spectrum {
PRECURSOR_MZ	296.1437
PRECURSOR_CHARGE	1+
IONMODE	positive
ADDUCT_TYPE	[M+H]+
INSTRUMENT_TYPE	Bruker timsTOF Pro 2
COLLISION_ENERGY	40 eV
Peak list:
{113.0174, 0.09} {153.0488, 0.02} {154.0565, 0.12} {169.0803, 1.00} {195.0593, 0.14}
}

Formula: C14H21N3O2S. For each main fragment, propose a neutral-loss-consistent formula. 195.0593 C9H11N2OS+; 169.0803 C8H13N2S+; 154.0565 C7H10N2S+; 113.0174 C4H5N2S+. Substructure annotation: urea, thiazole. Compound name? 1-{4,4-dimethyl-4H,5H,6H-cyclopenta[d][1,3]thiazol-2-yl}-3-[(2R,3R)-2-methyloxolan-3-yl]urea. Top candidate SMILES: CC1OCCC1NC(=O)Nc1nc2c(s1)CCC2(C)C.
